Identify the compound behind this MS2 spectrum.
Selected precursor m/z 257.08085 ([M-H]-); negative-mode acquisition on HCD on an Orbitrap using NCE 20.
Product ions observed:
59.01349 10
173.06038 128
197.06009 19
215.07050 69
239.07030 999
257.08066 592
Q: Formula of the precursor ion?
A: C15H13O4-
Q: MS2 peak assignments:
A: 239.07030 C15H11O3-, 215.07050 C13H11O3-, 173.06038 C11H9O2-
Q: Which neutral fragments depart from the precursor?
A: H2O (water) to 239.07030
Q: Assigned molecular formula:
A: C15H14O4
Q: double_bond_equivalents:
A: 9
Q: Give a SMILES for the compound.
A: CC(=O)c1c(O)cc2cccc3c2c1CC(C)(O)O3
Q: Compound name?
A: Beijinchrome D
Q: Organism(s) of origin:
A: Nocardia beijingensis
